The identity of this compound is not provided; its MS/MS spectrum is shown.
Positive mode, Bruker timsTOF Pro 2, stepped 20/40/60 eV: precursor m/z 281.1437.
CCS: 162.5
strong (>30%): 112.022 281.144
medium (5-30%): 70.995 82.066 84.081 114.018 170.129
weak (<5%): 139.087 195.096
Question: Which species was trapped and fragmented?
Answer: [M+H]+
Question: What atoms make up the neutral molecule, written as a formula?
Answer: C13H20N4OS
Question: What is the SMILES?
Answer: Cc1ncc(CN2CCC(N3CCNC3=O)CC2)s1
